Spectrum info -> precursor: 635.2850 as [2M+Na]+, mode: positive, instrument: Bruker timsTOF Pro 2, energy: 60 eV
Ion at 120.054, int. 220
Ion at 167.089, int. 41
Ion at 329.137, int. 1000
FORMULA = C18H18N4O
FRAGMENTS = 329.137 C18H18N4NaO+, 120.054 C4H7N3Na+
SMILES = Cn1ccc(NC(=O)NC(c2ccccc2)c2ccccc2)n1
